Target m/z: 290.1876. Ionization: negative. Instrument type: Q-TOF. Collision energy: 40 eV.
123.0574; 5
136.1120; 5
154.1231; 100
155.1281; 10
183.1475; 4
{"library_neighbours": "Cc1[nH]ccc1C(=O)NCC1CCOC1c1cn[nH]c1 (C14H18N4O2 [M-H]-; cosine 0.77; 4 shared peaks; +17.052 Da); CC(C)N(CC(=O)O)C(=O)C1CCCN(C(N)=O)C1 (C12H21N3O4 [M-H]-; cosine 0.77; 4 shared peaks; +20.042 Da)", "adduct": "[M-H]-", "neutral_mass": "291.1947", "formula": "C16H25N3O2", "precursor_ion": "C16H24N3O2-", "fragments": "154.1231 C9H16NO-; 136.1120 C9H14N-; 123.0574 C6H7N2O-", "smiles": "NCC(C(=O)NCc1ccc[nH]c1=O)C1CCCCCC1"}
